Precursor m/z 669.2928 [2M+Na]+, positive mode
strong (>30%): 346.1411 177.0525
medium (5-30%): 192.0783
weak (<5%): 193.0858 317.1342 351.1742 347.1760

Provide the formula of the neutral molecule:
C20H21NO3
Please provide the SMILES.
O=C(O)C1CCCCC1C(=O)Nc1ccccc1-c1ccccc1
Instrument:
Bruker timsTOF Pro 2
CE:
40 eV
CCS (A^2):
247.1
